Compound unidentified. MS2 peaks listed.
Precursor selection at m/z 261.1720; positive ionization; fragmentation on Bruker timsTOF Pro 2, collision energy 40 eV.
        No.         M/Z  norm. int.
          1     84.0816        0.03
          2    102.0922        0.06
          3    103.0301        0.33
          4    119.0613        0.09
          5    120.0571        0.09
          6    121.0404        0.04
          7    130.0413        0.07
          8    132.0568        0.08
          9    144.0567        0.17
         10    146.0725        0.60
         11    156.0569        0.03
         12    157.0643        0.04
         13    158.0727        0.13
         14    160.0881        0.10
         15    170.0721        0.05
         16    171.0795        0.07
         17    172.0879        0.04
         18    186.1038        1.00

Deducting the [M+H]+ adduct from the precursor gives 261.1720 - 1.0073 = 260.1647 Da.
Searched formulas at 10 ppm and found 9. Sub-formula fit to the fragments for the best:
C12H25N2O2P -2.5 ppm, 80%
C13H25ClN2O -3.1 ppm, 78%
C14H20N4O +3.9 ppm, 98%
C9H20F4N4 +8.9 ppm, 42%
C7H17FN10 +9.8 ppm, 77%
In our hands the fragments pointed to C14H20N4O: +3.9 ppm, RDBE 7.
Observed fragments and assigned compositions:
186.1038 C11H12N3+, loss of C3H9NO
160.0881 C9H10N3+, loss of C5H11NO
158.0727 C9H8N3+, loss of C5H13NO
146.0725 C8H8N3+, loss of C6H13NO
144.0567 C8H6N3+, loss of C6H15NO
132.0568 C7H6N3+, loss of C7H15NO
120.0571 C6H6N3+, loss of C8H15NO
119.0613 C7H7N2+, loss of C7H14N2O
103.0301 C6H3N2+, loss of C8H18N2O
Which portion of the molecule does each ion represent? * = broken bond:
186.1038 *CCN(CC(*)C)c1ccc(C#N)cn1
120.0571 *N(*)c1ccc(C#N)cn1
103.0301 *c1ccc(C#N)cn1
The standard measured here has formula C14H20N4O and structure COCCN1CCN(c2ccc(C#N)cn2)CC1C.
